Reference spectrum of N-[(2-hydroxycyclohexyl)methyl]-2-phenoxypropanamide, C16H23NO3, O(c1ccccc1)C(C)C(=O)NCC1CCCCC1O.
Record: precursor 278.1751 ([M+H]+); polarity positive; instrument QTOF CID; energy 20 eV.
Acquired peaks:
95.086 15% C7H11+; 112.112 29% C7H14N+; 121.065 66% C8H9O+; 138.128 5% C9H16N+; 150.092 6% C9H12NO+; 166.087 14% C9H12NO2+; 166.123 2% C10H16NO+; 167.131 13% C10H17NO+; 178.087 10% C10H12NO2+; 260.165 100% C16H22NO2+; 278.176 4% C16H24NO3+
